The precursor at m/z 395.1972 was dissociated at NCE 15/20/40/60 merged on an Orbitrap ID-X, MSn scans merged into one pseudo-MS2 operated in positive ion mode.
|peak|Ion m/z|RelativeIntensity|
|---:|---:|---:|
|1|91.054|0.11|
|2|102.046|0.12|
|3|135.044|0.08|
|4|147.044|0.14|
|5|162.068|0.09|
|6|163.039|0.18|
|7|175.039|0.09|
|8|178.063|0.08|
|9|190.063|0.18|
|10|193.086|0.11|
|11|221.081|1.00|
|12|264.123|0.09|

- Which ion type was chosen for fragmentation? [M+H]+
- Which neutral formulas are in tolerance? C23H26N2O4 (+1.7 ppm), C22H31ClO4 (-3.0 ppm), C21H23FN6O (-4.6 ppm); 42 CHNOPSFCl formulas within 5 ppm
- What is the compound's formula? C23H26N2O4
- Major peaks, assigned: 221.081 C12H13O4+; 190.063 C11H10O3+; 163.039 C9H7O3+; 147.044 C9H7O2+; 91.054 C7H7+
- Which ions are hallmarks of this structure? 163.039 = caffeoyl acylium; 147.044 = coumaroyl acylium; 91.054 = benzyl/tropylium
- What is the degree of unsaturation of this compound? 12
- Predicted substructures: amide; methoxy; benzene ring; indole
- Which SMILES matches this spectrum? COc1cc(C=CC(=O)NCCn2c(C)cc3ccccc32)cc(OC)c1OC
- Name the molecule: TG4-155
